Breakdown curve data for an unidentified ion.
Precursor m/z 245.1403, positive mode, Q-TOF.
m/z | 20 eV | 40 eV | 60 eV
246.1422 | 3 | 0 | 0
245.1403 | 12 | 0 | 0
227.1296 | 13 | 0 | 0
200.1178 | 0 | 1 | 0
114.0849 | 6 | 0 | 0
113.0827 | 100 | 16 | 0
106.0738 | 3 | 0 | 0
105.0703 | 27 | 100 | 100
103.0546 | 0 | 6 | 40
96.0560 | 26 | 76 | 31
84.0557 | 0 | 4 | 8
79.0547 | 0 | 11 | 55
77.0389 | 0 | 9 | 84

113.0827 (C4H9N4+) is most intense at low collision energy but is overtaken by 105.0703 (C8H9+) at high collision energy.
1. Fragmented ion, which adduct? [M+H]+
2. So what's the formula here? C13H16N4O
3. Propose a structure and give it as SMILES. Cc1cccc(CC(=O)NCc2n[nH]c(C)n2)c1
